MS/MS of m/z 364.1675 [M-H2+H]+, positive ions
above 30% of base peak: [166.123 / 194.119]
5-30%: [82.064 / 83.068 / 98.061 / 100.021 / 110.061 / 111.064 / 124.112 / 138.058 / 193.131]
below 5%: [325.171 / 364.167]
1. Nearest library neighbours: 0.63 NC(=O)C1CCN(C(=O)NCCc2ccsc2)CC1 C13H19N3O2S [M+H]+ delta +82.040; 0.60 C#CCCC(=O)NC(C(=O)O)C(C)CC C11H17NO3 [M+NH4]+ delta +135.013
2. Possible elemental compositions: C18H30ClF2NS (+0.9 ppm), C10H26ClF2N7O3 (+1.4 ppm), C14H29ClN5O2P (+3.1 ppm), C18H27N3O3S (-3.9 ppm), C21H23N3O3 (+5.3 ppm); 53 CHNOPSFCl formulas within 10 ppm
3. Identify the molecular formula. C18H27N3O3S
4. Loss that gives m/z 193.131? C7H9NO2S
5. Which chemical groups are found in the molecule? amide, lactam, morpholine, thiazole
6. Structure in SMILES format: CC(C)CC(C(=O)N1CCOC(c2nccs2)C1)N1CCCCC1=O
7. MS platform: Bruker timsTOF Pro 2
8. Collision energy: 20/40/60 eV combined
